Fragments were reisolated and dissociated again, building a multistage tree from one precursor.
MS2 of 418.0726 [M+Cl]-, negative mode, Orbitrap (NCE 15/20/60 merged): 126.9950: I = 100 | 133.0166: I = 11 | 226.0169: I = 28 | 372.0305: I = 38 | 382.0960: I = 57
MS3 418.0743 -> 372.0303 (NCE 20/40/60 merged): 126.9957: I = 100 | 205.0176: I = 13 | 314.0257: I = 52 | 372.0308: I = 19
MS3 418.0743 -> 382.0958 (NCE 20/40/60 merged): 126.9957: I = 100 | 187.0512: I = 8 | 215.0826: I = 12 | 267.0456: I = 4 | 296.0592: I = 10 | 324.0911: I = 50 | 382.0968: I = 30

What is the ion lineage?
C20H18Cl2N3O3- -(ClH)-> C20H17ClN3O3-
{"formula": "C20H18ClN3O3", "smiles": "c1cc(OCC(=O)Nc2cccc(-c3ccc(OCC)nn3)c2)ccc1Cl"}
